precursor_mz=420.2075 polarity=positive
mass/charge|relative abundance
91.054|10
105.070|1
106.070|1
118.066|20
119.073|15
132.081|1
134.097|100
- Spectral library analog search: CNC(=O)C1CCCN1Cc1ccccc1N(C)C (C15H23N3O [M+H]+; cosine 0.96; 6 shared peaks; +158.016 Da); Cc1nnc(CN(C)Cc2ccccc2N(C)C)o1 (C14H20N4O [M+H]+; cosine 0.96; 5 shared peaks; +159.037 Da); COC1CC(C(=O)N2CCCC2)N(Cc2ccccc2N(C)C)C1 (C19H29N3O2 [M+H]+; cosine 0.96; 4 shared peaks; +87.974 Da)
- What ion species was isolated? [M+H]+
- Formulas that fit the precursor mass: C14H35Cl2N7OS (+0.3 ppm), C20H29N5O3S (+2.7 ppm), C27H30ClNO (-3.3 ppm), C19H33NO7S (+5.8 ppm), C20H32F2NO4P (-8.3 ppm); 107 CHNOPSFCl formulas within 10 ppm
- What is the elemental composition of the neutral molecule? C20H29N5O3S
- Major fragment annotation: 134.097 C9H12N+, 119.073 C8H9N+, 118.066 C8H8N+
- Which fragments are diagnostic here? 91.054 = benzyl/tropylium
- SMILES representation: Cc1cc(NC(=O)CN(C)Cc2ccccc2N(C)C)n(C2CCS(=O)(=O)C2)n1
- Instrument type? Bruker timsTOF Pro 2
- CE: 60 eV
- Collision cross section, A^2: 202.6
